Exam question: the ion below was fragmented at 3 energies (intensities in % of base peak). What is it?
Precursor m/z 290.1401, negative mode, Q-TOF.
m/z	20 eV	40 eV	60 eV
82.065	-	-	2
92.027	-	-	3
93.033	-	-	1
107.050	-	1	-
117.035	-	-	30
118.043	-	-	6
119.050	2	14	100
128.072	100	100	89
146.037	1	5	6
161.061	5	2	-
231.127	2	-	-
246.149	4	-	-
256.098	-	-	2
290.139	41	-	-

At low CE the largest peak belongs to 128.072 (C6H10NO2-); by high CE, 119.050 (C8H7O-) is largest.
1. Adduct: [M-H]-
2. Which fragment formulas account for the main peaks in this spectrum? 128.072 C6H10NO2-, 119.050 C8H7O-, 117.035 C8H5O-
3. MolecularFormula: C16H21NO4
4. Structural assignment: COc1ccc(CCC(=O)N2CCCCC2C(=O)O)cc1
